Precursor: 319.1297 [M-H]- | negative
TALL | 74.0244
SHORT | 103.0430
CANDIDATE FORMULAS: C16H20N2O5 (-0.8 ppm), C8H22ClFN6O4 (-1.7 ppm), C17H24N2S2 (-3.5 ppm), C11H23F3N2O3S (-3.7 ppm); 25 CHNOPSFCl formulas within 5 ppm
FORMULA: C16H20N2O5
FRAGMENTS: 74.0244 C2H4NO2-
SMILES: O=C(O)CNC(=O)Cc1ccc(NC(=O)C2CCCCO2)cc1
INSTRUMENT: Orbitrap ID-X
COLLISION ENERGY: NCE 60
